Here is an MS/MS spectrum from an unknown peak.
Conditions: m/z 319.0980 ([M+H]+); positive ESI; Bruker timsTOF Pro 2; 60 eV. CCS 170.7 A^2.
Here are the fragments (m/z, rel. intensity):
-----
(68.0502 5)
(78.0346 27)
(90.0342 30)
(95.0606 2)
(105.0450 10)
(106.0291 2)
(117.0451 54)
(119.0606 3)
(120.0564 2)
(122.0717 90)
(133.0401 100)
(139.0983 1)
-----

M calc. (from [M+H]+): 319.0980 - 1.0073 = 318.0907 Da
Of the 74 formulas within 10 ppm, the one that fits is C13H14N6O2S (+2.6 ppm, RDBE 10).
Top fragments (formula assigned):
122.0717 C6H8N3+, loss of C7H7N3O2S
117.0451 C7H5N2+, loss of C6H10N4O2S
105.0450 C6H5N2+, loss of C7H10N4O2S
68.0502 C4H6N+, loss of C9H9N5O2S
Interpreted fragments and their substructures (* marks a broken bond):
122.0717 *C1CCCn2ncnc21
117.0451 *c1c[nH]c2ncccc12
The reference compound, O=S(=O)(NC1CCCn2ncnc21)c1c[nH]c2ncccc12, has the formula C13H14N6O2S.
